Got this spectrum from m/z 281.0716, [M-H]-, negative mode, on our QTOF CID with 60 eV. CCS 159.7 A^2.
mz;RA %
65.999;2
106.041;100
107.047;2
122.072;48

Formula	C11H14N4O3S
Smiles	Cc1cc(C)nc(NS(=O)(=O)c2c(C)noc2C)n1
